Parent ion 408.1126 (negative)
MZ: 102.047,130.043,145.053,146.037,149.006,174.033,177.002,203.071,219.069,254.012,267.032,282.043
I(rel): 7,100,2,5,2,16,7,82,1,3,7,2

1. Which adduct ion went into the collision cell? [M-H]-
2. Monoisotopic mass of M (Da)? 409.1195
3. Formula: C19H23NO7S
4. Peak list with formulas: 267.032 C12H11O5S-; 203.071 C12H11O3-; 177.002 C9H5O2S-; 130.043 C9H6O-; 102.047 C8H6-
5. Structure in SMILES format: CCOC(=O)c1oc2ccc(S(=O)(=O)N3CCCCCC3C(=O)O)cc2c1C
6. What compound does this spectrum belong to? 1-{[2-(ethoxycarbonyl)-3-methyl-1-benzofuran-5-yl]sulfonyl}azepane-2-carboxylic acid
7. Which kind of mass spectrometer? Bruker timsTOF Pro 2
8. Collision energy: 60 eV
9. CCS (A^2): 199.2
